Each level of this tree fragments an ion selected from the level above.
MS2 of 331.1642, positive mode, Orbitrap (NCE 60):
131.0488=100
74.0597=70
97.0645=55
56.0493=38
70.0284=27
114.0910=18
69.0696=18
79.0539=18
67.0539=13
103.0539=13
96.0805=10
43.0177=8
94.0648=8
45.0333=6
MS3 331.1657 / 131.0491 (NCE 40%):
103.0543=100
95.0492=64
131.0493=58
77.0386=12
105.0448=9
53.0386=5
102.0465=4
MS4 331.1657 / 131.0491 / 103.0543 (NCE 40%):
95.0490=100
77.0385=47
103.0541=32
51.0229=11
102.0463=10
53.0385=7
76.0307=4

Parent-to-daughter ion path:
C18H23N2O4+, minus C9H16N2O3 gives C9H7O+, minus CO gives C8H7+
ADDUCT	[M+H]+
FORMULA	C18H22N2O4
SMILES	O=C(NCc1coc2ccccc12)N1CCOC2(CCCOC2)C1
